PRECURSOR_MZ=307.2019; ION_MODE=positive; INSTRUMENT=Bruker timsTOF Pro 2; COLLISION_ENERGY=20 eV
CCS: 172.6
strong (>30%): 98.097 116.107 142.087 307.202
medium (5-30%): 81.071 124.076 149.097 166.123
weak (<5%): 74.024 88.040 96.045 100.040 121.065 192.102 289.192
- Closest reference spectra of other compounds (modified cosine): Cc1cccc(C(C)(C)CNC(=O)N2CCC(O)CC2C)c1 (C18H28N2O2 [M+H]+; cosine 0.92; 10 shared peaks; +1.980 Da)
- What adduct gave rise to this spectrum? [M+H]+
- Formula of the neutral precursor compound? C17H26N2O3
- Major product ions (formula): 166.123 C10H16NO+, 149.097 C10H13O+, 142.087 C7H12NO2+, 116.107 C6H14NO+, 98.097 C6H12N+
- SMILES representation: CCOc1ccc(CCNC(=O)N2CC(O)CCC2C)cc1
